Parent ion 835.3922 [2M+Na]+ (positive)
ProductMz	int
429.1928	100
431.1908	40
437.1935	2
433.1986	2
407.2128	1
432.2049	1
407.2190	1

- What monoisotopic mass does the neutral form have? 406.2023
- Which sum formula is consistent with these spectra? C22H31ClN2O3
- Instrument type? Bruker timsTOF Pro 2
- Which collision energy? 20 eV
- CCS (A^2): 283.5
